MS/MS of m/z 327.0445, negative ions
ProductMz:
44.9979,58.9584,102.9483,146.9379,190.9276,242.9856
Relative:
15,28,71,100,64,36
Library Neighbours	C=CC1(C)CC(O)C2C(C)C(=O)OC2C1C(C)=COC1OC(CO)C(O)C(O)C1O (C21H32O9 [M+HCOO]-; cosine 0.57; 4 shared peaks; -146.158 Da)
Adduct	[M-H]-
Candidate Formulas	C16H12N2O4S (0.0 ppm), C10H18Cl2N4O2S (-3.0 ppm), C18H13ClO4 (+4.7 ppm); 55 CHNOPSFCl formulas within 5 ppm
Formula	C16H12N2O4S
Smiles	O=C(NCc1ccoc1)c1cnc(-c2ccc3c(c2)OCO3)s1
Instrument	Orbitrap ID-X
Collision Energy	NCE 20/30/60 merged
